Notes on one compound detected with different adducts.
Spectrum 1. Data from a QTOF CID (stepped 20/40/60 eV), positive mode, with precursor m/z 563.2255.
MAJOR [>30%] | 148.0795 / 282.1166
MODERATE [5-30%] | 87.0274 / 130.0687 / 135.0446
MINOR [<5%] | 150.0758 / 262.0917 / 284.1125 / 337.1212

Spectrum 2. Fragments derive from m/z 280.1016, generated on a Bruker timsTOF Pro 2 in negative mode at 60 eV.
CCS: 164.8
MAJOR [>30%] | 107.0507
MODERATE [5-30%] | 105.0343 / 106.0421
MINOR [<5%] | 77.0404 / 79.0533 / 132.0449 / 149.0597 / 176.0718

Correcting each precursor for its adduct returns 281.1091 from 563.2255 as [2M+H]+; 281.1089 from 280.1016 as [M-H]-.
Molecular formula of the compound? C14H19NO3S
Annotate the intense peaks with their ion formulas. from the [2M+H]+ precursor, 282.1166 C14H20NO3S+, 148.0795 C6H14NOS+, 135.0446 C8H7O2+, 130.0687 C6H12NS+, 87.0274 C4H7S+
Identify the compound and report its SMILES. Cc1ccc(O)c(C(=O)N2CCS(=O)CCC2C)c1
Exam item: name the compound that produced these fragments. 4-(2-hydroxy-5-methylbenzoyl)-5-methyl-1lambda4,4-thiazepan-1-one
